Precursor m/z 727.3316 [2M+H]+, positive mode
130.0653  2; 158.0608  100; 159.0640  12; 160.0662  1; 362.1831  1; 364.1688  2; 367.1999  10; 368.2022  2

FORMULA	C18H25N3O3S
FRAGMENTS	158.0608 C10H8NO+
SMILES	CCN(C1CCN(C(=O)c2cccc3c2ccn3C)CC1)S(C)(=O)=O
NAME	N-ethyl-N-[1-(1-methyl-1H-indole-4-carbonyl)piperidin-4-yl]methanesulfonamide
INSTRUMENT	Bruker timsTOF Pro 2
COLLISION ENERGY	60 eV
CCS	261.8
